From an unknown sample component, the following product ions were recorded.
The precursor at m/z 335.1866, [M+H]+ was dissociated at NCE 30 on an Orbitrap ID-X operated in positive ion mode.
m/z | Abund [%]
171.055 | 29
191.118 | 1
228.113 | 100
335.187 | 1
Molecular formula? C20H22N4O
Can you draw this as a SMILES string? CN(CCCNC(=O)c1cccn1-c1cccnc1)c1ccccc1
Chemical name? N-{3-[METHYL(PHENYL)AMINO]PROPYL}-1-(PYRIDIN-3-YL)-1H-PYRROLE-2-CARBOXAMIDE
